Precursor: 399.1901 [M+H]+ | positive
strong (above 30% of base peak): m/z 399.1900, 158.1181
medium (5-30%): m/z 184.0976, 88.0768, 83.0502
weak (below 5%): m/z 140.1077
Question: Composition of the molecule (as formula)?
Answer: C20H25F3N2O3
Question: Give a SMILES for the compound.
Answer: CC1CN(C(=O)NC2CC(c3cccc(C(F)(F)F)c3)C2)CC2(CCOC2)O1
Question: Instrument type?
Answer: Bruker timsTOF Pro 2
Question: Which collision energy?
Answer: 20 eV
Question: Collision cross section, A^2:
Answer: 202.4
